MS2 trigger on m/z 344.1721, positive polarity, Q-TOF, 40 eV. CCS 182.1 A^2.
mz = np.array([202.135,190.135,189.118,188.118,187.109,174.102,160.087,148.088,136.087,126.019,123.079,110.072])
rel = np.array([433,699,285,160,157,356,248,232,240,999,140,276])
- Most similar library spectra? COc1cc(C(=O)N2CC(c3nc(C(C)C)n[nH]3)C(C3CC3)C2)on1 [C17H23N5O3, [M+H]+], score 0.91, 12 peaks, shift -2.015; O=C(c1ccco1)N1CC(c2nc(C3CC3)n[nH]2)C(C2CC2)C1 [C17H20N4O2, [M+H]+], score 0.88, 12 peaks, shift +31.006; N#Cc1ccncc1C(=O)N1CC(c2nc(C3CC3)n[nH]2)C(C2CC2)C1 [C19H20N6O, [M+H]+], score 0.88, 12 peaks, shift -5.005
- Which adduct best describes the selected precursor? [M+H]+
- Elemental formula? C17H21N5O3
- For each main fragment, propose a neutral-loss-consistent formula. 202.135 C12H16N3+; 190.135 C11H16N3+; 174.102 C10H12N3+; 126.019 C5H4NO3+; 110.072 C5H8N3+
- 2D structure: C1(c2n[nH]c(C3CN(C(=O)c4cc(OC)no4)CC3C3CC3)n2)CC1
